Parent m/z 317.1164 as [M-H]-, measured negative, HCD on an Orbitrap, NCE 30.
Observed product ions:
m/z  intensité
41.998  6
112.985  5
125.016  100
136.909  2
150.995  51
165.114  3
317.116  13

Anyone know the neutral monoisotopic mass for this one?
318.1247
State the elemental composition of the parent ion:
C16H18ClN4O-
Annotated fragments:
41.998 CNO-
m/z 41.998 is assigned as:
CNO-
Fragment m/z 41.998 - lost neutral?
C15H18ClN3
Any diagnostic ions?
41.998 = cyanate
MolecularFormula:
C16H19ClN4O
What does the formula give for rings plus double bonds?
9
Contained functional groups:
amide; benzene ring; pyrazole; aryl chloride
What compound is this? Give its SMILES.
CCn1nc(C)c(C=NNC(=O)Cc2ccc(Cl)cc2)c1C
